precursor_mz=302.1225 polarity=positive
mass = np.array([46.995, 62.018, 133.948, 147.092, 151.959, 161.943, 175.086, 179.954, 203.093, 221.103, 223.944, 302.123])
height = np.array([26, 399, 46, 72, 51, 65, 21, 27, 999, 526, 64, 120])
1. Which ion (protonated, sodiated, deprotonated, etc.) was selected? [M+H]+
2. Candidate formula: C12H14F3N5O
3. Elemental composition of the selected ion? C12H15F3N5O+
4. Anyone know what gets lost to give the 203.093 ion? C2H4F3N
5. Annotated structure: Cc1nn(C)c(C)c1-c1cc(C(=O)NCC(F)(F)F)[nH]n1
6. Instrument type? Orbitrap ID-X
7. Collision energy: NCE 30
